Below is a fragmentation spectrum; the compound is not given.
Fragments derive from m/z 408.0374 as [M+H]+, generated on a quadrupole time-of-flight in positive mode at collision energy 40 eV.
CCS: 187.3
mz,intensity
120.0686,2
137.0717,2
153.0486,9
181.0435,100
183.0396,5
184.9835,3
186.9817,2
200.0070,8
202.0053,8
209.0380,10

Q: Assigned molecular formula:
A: C17H18BrN3O2S
Q: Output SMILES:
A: Cc1ccc(N(C)C(=O)Cc2csc(N3CCCC3=O)n2)cc1Br
